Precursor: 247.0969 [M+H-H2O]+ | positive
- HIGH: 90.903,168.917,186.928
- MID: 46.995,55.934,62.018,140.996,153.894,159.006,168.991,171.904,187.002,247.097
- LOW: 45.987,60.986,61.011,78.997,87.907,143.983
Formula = C14H16O5
Rdbe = 7
Np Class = Shikimates and Phenylpropanoids; Coumarins
Smiles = CC(C)(O)C(O)Cc1cc2ccc(=O)oc2cc1O
Name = (+)-Peusedanol
Main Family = Apiaceae
Instrument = Orbitrap ID-X, MSn scans merged into one pseudo-MS2
Collision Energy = stepped or merged NCE 20/30/40/60
